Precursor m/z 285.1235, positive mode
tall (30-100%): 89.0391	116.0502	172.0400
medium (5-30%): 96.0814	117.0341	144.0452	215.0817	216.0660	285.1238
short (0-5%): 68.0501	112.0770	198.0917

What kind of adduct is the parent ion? [M+H]+. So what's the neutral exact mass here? 284.1161. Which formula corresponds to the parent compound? C16H16N2O3. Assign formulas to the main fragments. 216.0660 C12H10NO3+, 215.0817 C12H11N2O2+, 172.0400 C10H6NO2+, 144.0452 C9H6NO+, 116.0502 C8H6N+, 96.0814 C6H10N+. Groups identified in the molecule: amide; benzene ring; morpholine. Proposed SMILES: O1CCN(C(=O)c2ocnc2-c2ccccc2)C2(CC2)C1. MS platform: Bruker timsTOF Pro 2. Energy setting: stepped 20/40/60 eV. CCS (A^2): 162.4.
